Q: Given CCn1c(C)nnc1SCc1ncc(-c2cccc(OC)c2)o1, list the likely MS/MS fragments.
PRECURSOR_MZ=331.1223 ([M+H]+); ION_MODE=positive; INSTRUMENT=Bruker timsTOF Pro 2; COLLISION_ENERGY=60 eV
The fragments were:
mass/charge	133.0654	118.0420	90.0471	103.0549	77.0396	105.0709	135.0448	107.0499
rel_int	100	45	19	19	18	17	16	13
ion	-	-	C7H6+	-	C6H5+	-	-	C7H7O+
Collision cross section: 180.7
